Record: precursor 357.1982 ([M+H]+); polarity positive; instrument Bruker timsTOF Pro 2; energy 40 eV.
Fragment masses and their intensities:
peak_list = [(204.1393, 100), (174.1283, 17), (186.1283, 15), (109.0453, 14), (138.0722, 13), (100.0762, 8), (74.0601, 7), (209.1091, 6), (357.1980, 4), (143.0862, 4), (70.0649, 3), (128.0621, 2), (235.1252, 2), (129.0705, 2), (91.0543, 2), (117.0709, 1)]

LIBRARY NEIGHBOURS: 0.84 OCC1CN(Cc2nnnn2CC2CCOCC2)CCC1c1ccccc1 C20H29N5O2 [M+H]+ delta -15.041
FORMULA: C21H25FN2O2
FRAGMENTS: 138.0722 C8H9FN+; 109.0453 C7H6F+; 100.0762 C5H10NO+
SMILES: O=C(CN1CCC(c2ccccc2)C(CO)C1)NCc1ccccc1F
